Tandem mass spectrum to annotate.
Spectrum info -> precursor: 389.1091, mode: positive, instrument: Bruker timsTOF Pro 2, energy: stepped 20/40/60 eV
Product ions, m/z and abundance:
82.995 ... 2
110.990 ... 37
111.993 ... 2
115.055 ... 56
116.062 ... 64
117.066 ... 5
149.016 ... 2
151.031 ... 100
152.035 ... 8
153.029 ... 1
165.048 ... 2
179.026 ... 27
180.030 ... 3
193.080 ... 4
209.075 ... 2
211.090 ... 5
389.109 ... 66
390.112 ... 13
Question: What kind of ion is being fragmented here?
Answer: [M+H]+
Question: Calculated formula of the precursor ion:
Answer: C20H22ClN2O2S+
Question: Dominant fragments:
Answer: 151.031 C9H8Cl+; 116.062 C9H8+; 115.055 C9H7+
Question: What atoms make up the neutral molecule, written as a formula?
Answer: C20H21ClN2O2S
Question: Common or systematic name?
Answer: 1-[1-(3-chlorophenyl)cyclopropanecarbonyl]-4-(thiophene-3-carbonyl)-1,4-diazepane
Question: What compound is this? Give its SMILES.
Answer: O=C(c1ccsc1)N1CCCN(C(=O)C2(c3cccc(Cl)c3)CC2)CC1
